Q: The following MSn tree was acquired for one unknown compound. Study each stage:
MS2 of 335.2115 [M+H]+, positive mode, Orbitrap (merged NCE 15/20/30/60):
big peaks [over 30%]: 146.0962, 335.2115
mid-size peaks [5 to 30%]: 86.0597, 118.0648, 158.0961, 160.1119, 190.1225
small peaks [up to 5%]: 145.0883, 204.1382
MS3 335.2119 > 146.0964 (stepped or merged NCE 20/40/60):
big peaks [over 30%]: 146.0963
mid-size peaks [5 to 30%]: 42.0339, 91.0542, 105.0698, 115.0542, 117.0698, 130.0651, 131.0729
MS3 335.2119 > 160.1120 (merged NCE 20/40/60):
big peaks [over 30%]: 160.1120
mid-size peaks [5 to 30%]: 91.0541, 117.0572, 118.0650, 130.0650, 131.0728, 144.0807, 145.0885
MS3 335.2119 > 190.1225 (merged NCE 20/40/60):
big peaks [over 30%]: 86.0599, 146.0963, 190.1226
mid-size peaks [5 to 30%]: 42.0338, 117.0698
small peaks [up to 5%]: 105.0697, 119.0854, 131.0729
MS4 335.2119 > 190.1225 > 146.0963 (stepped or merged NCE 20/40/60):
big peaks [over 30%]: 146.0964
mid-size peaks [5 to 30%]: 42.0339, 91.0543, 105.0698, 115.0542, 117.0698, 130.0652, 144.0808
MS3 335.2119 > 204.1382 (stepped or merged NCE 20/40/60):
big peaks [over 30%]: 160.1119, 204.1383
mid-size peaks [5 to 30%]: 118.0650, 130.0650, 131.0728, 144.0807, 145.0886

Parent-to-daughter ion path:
C22H27N2O+ -(C12H15NO)-> C10H12N+
C22H27N2O+ -(C11H13NO)-> C11H14N+
C22H27N2O+ -(C10H11N)-> C12H16NO+ -(C2H4O)-> C10H12N+
C22H27N2O+ -(C9H9N)-> C13H18NO+
1. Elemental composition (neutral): C22H26N2O
2. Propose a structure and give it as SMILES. Cc1c(C)n(CC(O)CN2CCc3ccccc3C2)c2ccccc12
